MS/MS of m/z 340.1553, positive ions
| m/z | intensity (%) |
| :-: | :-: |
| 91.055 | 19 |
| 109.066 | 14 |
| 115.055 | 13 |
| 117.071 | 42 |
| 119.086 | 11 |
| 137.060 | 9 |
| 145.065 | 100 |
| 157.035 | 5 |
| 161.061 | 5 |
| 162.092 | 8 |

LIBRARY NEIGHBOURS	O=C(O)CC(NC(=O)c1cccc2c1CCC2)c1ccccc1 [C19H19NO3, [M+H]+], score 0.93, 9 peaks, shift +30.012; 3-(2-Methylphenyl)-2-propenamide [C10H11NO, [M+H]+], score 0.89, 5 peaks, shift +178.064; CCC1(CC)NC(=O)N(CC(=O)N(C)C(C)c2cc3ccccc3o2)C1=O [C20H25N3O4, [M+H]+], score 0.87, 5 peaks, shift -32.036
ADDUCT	[M+H]+
CANDIDATE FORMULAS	C21H17N5 (-1.1 ppm), C20H21NO4 (+2.8 ppm), C13H26FN3O2S2 (+8.8 ppm); 47 CHNOPSFCl formulas within 10 ppm
FORMULA	C20H21NO4
GROUPS	carboxylic acid, amide, methoxy, benzene ring
SMILES	COc1cccc(C(CC(=O)O)NC(=O)c2cccc3c2CCC3)c1
INSTRUMENT	Bruker timsTOF Pro 2
COLLISION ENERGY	40 eV
CCS	265.9
